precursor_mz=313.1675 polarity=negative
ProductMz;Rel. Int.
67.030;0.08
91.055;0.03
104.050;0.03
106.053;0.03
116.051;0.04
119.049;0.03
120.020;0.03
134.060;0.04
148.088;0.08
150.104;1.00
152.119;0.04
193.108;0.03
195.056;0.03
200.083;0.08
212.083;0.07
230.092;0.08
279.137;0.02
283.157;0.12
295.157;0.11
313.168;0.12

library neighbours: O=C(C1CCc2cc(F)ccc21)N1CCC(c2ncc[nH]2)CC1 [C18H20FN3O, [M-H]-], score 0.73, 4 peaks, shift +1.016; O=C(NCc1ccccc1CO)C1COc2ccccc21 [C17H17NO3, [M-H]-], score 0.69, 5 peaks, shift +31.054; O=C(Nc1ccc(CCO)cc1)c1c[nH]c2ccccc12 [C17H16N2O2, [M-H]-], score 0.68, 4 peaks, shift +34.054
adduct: [M-H]-
candidate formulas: C11H28Cl2N6 (-1.5 ppm), C17H22N4O2 (+1.6 ppm), C14H23FN4O3 (-2.0 ppm), C15H27N2O3P (-3.7 ppm), C13H28ClFN2O3 (-7.9 ppm); 28 CHNOPSFCl formulas within 10 ppm
formula: C17H22N4O2
precursor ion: C17H21N4O2-
fragments: 295.157 C17H19N4O-; 283.157 C16H19N4O-; 150.104 C8H12N3-
groups: amide, alcohol, secondary amine, benzene ring, piperidine, pyrazole
smiles: O=C(NCc1ccccc1CO)c1cn[nH]c1C1CCCCN1
name: N-{[2-(hydroxymethyl)phenyl]methyl}-5-(piperidin-2-yl)-1H-pyrazole-4-carboxamide
instrument: Bruker timsTOF Pro 2
collision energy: 40 eV
ccs: 178.6
